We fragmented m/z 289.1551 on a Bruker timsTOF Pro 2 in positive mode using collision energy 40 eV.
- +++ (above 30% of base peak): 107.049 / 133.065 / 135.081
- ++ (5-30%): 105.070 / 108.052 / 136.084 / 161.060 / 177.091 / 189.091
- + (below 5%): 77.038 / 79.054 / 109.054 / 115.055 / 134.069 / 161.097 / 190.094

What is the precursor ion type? [M+H-NH3]+. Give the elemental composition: C16H23N3O3. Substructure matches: amide; urea; benzene ring. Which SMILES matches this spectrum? CCOc1ccc(CC(CNC(=O)NC2CC2)C(N)=O)cc1.
